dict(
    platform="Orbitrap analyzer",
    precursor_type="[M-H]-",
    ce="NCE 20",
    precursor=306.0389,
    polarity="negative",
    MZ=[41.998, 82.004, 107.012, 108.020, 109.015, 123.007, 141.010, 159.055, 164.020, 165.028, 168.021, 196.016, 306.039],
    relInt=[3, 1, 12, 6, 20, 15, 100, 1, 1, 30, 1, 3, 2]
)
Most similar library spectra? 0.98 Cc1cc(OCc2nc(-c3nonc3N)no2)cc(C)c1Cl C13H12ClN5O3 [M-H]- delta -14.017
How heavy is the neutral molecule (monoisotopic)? 307.0472
So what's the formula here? C12H10ClN5O3
What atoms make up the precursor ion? C12H9ClN5O3-
Present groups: benzene ring; aryl chloride
Give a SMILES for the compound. c1cc(OCc2nc(-c3nonc3N)no2)c(C)cc1Cl
